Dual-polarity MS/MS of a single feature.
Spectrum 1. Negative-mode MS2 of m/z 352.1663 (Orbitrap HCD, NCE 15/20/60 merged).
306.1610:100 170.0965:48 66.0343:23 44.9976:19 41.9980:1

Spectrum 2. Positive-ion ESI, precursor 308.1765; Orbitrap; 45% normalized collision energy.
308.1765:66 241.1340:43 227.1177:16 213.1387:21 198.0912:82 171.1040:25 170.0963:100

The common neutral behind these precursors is 307.1681 from 352.1663 as [M+HCOO]-, 307.1692 from 308.1765 as [M+H]+.
- Neutral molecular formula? C19H21N3O
- Annotated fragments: from the [M+H]+ precursor, 241.1340 C15H17N2O+; 213.1387 C14H17N2+; 198.0912 C13H12NO+; 171.1040 C12H13N+; 170.0963 C12H12N+
- Enter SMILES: c1cccn1CCNC(=O)c1cc(C(C)C)nc2ccccc12
